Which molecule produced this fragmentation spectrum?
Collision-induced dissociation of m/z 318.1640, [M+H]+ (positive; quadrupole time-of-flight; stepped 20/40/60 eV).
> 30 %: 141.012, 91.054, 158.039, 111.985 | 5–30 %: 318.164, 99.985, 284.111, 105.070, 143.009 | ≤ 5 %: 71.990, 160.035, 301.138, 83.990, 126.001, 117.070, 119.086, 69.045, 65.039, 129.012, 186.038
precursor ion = C17H24N3OS+
fragments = 284.111 C17H18NOS+, 158.039 C5H8N3OS+, 141.012 C5H5N2OS+, 111.985 C4H2NOS+, 91.054 C7H7+
formula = C17H23N3OS
rdbe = 8
smiles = C(Cc1ccccc1)C(CCC)NC(=O)c1csc(CN)n1
